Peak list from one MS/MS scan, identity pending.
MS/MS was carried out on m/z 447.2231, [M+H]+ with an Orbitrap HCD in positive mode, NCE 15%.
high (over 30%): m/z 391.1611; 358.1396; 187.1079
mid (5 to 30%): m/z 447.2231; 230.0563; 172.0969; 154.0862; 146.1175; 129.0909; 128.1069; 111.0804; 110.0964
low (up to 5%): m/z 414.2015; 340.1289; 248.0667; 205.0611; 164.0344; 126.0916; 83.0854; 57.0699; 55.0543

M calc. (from [M+H]+): 447.2231 - 1.0073 = 446.2158 Da
We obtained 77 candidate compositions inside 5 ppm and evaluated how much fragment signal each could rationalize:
C18H34F3N2O5P +0.2 ppm, 98%
C14H33F2N8O2PS +1.2 ppm, 100%
C22H30N4O6 -1.6 ppm, 100%
C13H32FN8O6P -1.8 ppm, 99%
C21H36FN2O3PS -2.3 ppm, 100%
Tie-break: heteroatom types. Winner C22H30N4O6 (-1.6 ppm, RDBE 10); runner-up C14H33F2N8O2PS needs more element kinds.
Key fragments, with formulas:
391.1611 C18H23N4O6+, loss of butene (C4H8)
358.1396 C18H20N3O5+, loss of C4H11NO
230.0563 C11H8N3O3+, loss of C11H23NO3
187.1079 C8H15N2O3+, loss of C14H16N2O3
172.0969 C8H14NO3+, loss of C14H17N3O3
154.0862 C8H12NO2+, loss of C14H19N3O4
129.0909 C7H13O2+, loss of C15H18N4O4
128.1069 C7H14NO+, loss of C15H17N3O5
110.0964 C7H12N+, loss of C15H19N3O6
Possible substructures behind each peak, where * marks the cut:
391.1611 *OC(=O)Nc1ccc(-c2cc(C(=O)NCCCCCCC(=O)NO)no2)cc1
358.1396 *OC(=O)Nc1ccc(-c2cc(C(=O)NCCCCCCC(*)=O)no2)cc1
230.0563 *NC(=O)c1cc(-c2ccc(NC(*)=O)cc2)on1
187.1079 *C(=O)NCCCCCCC(=O)NO
This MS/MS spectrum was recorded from CC(C)(C)OC(=O)Nc1ccc(-c2cc(C(=O)NCCCCCCC(=O)NO)no2)cc1, which has the formula C22H30N4O6.
What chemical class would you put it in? Benzenoids > Benzene and substituted derivatives > Phenylcarbamic acid esters
